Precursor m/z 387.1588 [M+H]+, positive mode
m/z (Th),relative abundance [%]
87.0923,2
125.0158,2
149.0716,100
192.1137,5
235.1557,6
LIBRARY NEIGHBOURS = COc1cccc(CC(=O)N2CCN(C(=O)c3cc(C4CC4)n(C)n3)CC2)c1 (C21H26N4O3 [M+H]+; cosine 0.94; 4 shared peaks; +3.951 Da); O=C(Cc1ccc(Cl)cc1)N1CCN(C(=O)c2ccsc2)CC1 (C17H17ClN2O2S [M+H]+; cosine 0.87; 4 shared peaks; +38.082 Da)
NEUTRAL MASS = 386.1510
FORMULA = C20H23ClN4O2
SMILES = O=C(Cc1ccc(Cl)cc1)N1CCN(C(=O)c2[nH]nc3c2CCCC3)CC1
INSTRUMENT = Bruker timsTOF Pro 2
COLLISION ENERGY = 40 eV
CCS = 182.9
